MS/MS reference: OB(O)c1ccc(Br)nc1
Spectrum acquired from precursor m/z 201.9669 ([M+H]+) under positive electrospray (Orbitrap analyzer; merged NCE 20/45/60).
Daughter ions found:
Intense:
201.9672 183.9567 78.0337 122.0407
Moderate:
51.0228
Faint:
45.0141
